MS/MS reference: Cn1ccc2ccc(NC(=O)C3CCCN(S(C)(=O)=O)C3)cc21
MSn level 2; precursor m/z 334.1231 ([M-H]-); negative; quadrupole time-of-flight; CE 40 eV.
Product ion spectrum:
256.1469 89
227.1178 2
145.0772 100
130.0539 22
120.0128 20
93.9967 5
83.0506 10
78.9864 6
CCS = 181.2
